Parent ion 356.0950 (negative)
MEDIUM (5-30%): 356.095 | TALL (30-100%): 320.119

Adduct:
[M+Cl]-
Identify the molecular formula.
C14H19N5O2S
Main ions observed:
320.119 C14H18N5O2S-
NEUTRAL_LOSSES:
ClH (hydrogen chloride) to 320.119
Functional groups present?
sulfonamide; pyridine; piperidine; pyrimidine
Can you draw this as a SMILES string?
CS(=O)(=O)N1CCC(CNc2ncnc3cnccc23)CC1
Instrument:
Orbitrap ID-X
CE:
15% (normalized)
